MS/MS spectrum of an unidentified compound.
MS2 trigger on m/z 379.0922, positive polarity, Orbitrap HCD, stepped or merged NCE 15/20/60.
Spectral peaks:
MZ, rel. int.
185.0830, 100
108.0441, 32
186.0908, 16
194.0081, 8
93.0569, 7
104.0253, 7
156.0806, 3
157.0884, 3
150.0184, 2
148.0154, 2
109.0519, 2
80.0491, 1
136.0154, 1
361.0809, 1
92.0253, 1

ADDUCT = [M+H]+
FORMULA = C20H14N2O6
SMILES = O=C(Nc1ccc(Oc2ccccc2)cc1)c1cccc([N+](=O)[O-])c1C(=O)O
